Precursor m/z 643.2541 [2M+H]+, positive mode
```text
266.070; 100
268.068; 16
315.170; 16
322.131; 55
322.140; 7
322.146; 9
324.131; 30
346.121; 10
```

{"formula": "C16H20ClN3O2", "fragments": "322.131 C16H21ClN3O2+; 266.070 C12H13ClN3O2+", "smiles": "Cc1nnc(CN(C(=O)c2cccc(Cl)c2C)C(C)(C)C)o1", "instrument": "Bruker timsTOF Pro 2", "collision_energy": "20 eV", "ccs": "239.6"}
